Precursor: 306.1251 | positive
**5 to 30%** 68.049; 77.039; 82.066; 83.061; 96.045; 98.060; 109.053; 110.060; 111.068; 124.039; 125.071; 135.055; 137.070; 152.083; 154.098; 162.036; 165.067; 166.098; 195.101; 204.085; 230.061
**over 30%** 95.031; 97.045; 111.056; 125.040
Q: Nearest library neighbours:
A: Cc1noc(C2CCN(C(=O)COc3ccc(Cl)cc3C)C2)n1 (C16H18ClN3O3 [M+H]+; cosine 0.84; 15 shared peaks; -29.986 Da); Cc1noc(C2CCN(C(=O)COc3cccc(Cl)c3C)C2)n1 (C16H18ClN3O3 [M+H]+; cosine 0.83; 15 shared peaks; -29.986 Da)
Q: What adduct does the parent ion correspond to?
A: [M+H]+
Q: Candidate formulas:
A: C15H16FN3O3 (+0.8 ppm), C12H21Cl2N5 (+1.4 ppm), C12H20ClF4NO (+2.8 ppm); 41 CHNOPSFCl formulas within 10 ppm
Q: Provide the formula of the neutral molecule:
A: C15H16FN3O3
Q: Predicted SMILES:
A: Cc1noc(C2CCN(C(=O)COc3ccccc3F)C2)n1
Q: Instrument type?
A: Bruker timsTOF Pro 2
Q: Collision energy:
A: 40 eV
Q: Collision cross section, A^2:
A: 169.5
